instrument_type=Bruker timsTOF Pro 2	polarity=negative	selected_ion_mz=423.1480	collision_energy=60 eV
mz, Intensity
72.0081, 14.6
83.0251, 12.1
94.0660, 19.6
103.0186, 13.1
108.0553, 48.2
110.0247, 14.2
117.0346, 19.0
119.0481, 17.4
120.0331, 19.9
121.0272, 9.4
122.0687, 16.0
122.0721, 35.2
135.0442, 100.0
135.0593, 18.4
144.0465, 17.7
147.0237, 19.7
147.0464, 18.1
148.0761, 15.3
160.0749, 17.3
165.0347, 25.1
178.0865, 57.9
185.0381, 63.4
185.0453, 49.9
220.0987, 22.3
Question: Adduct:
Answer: [M+HCOO]-
Question: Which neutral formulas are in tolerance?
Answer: C18H20F2N4O3 (-1.5 ppm), C13H18N10O4 (-3.8 ppm), C13H24ClFN8S (-5.1 ppm), C13H26ClF3N4OS (+7.9 ppm), C11H23ClN10OS (+8.6 ppm); 113 CHNOPSFCl formulas within 10 ppm
Question: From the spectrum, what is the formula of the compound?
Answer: C18H20F2N4O3
Question: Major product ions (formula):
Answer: 178.0865 C10H12NO2-; 160.0749 C10H10NO-; 148.0761 C9H10NO-; 135.0442 C8H7O2-; 122.0721 C6H8N3-; 120.0331 C6H4N2O-; 117.0346 C8H5O-; 108.0553 C5H6N3-
Question: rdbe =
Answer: 10
Question: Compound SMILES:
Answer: O=C(Cn1cc(C2CC2)nn1)N1CCOC(c2cccc(OC(F)F)c2)C1
